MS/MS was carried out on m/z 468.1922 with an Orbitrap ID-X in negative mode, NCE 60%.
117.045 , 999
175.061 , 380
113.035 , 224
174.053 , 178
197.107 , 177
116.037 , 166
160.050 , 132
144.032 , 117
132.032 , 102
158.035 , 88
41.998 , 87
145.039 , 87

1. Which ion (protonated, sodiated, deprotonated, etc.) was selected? [M+Cl]-
2. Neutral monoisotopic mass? 433.2226
3. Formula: C23H27N7O2
4. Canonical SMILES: CCC(=O)NNC(=O)c1ccc(-n2nnnc2C2(Nc3ccccc3)CCCCC2)cc1
5. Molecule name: 4-[5-(1-anilinocyclohexyl)tetrazol-1-yl]-N'-propanoylbenzohydrazide
